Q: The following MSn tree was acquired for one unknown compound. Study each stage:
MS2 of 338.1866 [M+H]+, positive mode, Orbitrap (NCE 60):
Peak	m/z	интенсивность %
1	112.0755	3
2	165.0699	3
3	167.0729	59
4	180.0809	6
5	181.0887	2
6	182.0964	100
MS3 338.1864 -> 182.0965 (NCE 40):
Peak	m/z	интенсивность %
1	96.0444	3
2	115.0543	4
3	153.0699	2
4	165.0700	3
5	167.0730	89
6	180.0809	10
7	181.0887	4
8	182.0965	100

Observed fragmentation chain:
C20H24N3O2+ -(C7H12N2O2)-> C13H12N+
What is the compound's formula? C20H23N3O2. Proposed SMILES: c1cc(-c2cccnc2)ccc1C(C)NC(=O)C1(C)CCC(=O)NC1.
